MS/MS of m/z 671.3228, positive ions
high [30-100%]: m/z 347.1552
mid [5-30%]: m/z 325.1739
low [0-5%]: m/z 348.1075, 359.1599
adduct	[2M+Na]+
formula	C14H23F3N2O3
instrument	Bruker timsTOF Pro 2
collision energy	20 eV
ccs	243.0
